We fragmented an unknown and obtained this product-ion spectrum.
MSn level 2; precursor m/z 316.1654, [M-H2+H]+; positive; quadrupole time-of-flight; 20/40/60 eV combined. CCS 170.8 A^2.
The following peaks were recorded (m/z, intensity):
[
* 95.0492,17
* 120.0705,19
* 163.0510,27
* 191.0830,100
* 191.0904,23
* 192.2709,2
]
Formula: C17H23N3O3
Rdbe: 8
Smiles: Cc1ccc(CN(C)C(=O)C2CCCOC2c2nccn2C)o1
Name: (2R,3R)-N-methyl-2-(1-methyl-1H-imidazol-2-yl)-N-[(5-methylfuran-2-yl)methyl]oxane-3-carboxamide
